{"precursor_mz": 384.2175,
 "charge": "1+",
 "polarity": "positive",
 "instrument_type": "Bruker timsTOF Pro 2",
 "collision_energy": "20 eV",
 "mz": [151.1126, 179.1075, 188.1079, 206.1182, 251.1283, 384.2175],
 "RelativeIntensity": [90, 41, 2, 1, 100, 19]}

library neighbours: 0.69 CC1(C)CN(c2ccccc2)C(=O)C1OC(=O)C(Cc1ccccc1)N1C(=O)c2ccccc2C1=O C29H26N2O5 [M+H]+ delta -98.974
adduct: [M+H]+
formula: C23H29NO4
fragments: 251.1283 C14H19O4+, 179.1075 C11H15O2+, 151.1126 C10H15O+
groups: ester, amide, alcohol, benzene ring
smiles: CC(OC(=O)C12CC3CC(CC(O)(C3)C1)C2)C(=O)N1CCCc2ccccc21
